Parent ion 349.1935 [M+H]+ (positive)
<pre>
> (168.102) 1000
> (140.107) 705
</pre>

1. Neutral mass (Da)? 348.1849
2. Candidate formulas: C17H30FO4P (-1.0 ppm), C20H29O3P (+2.3 ppm), C17H22F2N6 (-3.4 ppm), C19H25FN2O3 (+3.7 ppm), C19H25F5 (-4.1 ppm); 22 CHNOPSFCl formulas within 5 ppm
3. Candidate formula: C19H25FN2O3
4. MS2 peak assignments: 168.102 C9H14NO2+, 140.107 C8H14NO+
5. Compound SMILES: C(C)(C)C(C(=O)N1CCOC(c2cccc(F)c2)C1)N1CCCC1=O
6. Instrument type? Orbitrap ID-X
7. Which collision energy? NCE 15
